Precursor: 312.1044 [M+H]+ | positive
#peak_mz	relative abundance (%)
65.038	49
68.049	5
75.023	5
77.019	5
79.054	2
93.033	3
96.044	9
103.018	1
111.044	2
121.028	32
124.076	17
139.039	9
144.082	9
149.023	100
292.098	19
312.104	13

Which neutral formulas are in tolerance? C15H15F2NO4 (+0.7 ppm), C9H19FN5O2PS (-3.2 ppm), C10H19ClFN5OS (-3.7 ppm); 24 CHNOPSFCl formulas within 5 ppm
Empirical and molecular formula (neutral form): C15H15F2NO4
Interpreted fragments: 149.023 C8H5O3+, 121.028 C7H5O2+, 65.038 C5H5+
SMILES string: O=C(O)c1cccc(C(=O)NCC23OCCCC2C3(F)F)c1
Instrument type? Orbitrap ID-X, MSn scans merged into one pseudo-MS2
Which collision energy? stepped or merged NCE 15/20/40/60
